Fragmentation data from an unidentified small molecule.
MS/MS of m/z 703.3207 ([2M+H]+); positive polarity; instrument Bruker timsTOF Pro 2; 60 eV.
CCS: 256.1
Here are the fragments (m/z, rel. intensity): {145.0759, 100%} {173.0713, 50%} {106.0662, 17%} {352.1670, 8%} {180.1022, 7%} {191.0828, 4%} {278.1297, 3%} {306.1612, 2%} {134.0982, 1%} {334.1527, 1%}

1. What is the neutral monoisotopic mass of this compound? 351.1583
2. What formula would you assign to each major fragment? 173.0713 C10H9N2O+, 145.0759 C9H9N2+, 106.0662 C7H8N+
3. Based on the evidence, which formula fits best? C20H21N3O3
4. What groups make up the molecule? carboxylic acid, amide, benzene ring, pyrazole
5. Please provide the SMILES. CC(Cc1ccc(NC(=O)Cc2nn(C)c3ccccc23)cc1)C(=O)O
6. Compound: 2-methyl-3-{4-[2-(1-methyl-1H-indazol-3-yl)acetamido]phenyl}propanoic acid
